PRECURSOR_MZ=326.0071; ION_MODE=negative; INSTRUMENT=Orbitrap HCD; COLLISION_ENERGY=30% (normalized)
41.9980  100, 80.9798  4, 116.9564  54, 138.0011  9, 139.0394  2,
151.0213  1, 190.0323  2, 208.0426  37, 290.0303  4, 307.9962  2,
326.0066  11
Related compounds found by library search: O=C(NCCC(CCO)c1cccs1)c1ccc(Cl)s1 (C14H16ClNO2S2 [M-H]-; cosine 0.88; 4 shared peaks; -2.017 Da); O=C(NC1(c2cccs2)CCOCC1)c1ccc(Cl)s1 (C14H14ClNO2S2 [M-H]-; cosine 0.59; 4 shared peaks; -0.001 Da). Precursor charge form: [M-H]-. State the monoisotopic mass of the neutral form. 327.0154. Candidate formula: C14H14ClNO2S2. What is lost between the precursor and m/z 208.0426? C4H3ClS. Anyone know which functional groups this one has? amide, alcohol, thiophene, aryl chloride. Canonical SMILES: O=C(NCC1(O)CCCc2sccc21)c1ccc(Cl)s1.
